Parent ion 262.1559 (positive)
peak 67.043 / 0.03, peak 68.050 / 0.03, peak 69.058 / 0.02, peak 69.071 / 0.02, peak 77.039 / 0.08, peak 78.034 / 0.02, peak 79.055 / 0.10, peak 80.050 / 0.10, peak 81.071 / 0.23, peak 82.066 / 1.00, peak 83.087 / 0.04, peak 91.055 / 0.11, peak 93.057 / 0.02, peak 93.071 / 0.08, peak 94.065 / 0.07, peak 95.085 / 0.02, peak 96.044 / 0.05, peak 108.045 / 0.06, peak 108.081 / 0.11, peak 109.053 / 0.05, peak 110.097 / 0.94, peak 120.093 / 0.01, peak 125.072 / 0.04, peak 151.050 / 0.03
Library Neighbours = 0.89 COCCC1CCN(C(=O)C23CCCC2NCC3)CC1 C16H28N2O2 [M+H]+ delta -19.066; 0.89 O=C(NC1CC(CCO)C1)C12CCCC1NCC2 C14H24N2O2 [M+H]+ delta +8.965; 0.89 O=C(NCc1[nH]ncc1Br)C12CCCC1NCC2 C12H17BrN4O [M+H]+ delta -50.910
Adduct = [M+H]+
Neutral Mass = 261.1477
Formula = C14H19N3O2
Precursor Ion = C14H20N3O2+
Smiles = O=C(NCc1cncc(O)c1)C12CCCC1NCC2
Name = rac-(3aR,6aS)-N-[(5-hydroxypyridin-3-yl)methyl]-octahydrocyclopenta[b]pyrrole-3a-carboxamide
Instrument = Bruker timsTOF Pro 2
Collision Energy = 60 eV
Ccs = 167.4
